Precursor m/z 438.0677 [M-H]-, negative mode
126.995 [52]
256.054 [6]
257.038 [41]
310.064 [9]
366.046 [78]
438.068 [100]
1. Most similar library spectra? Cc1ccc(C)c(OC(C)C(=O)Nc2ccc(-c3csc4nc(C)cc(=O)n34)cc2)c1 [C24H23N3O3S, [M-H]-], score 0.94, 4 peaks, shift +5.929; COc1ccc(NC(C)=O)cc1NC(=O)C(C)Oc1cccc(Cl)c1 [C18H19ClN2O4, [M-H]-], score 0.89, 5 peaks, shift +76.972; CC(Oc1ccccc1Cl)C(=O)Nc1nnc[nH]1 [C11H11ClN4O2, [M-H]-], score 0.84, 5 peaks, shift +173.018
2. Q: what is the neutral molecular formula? C22H18ClN3O3S
3. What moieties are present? amide, lactam, benzene ring, pyridine, aryl chloride
4. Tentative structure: CC(Oc1cccc(Cl)c1)C(=O)Nc1ccc2c(c1)Sc1ncccc1C(=O)N2C
5. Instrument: Orbitrap ID-X
6. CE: NCE 20%
